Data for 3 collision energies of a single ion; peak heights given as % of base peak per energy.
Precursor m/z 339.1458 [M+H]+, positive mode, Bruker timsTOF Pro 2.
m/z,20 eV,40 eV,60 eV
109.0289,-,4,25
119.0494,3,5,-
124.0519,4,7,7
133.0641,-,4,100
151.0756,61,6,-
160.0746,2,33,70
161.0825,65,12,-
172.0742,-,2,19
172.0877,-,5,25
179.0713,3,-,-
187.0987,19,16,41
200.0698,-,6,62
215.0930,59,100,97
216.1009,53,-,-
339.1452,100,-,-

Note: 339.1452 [C18H19N4O3+] is the top peak at low CE, replaced by 133.0641 [C9H9O+] once the energy is high.
Key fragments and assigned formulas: 215.0930 C11H11N4O+, 187.0987 C10H11N4+, 161.0825 C8H9N4+, 151.0756 C9H11O2+, 133.0641 C9H9O+, 109.0289 C6H5O2+. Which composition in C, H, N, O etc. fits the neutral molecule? C18H18N4O3. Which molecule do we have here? 2-(4-methoxyphenoxy)-N-[3-(4H-1,2,4-triazol-3-yl)phenyl]propanamide. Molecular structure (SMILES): COc1ccc(OC(C)C(=O)Nc2cccc(-c3nnc[nH]3)c2)cc1.
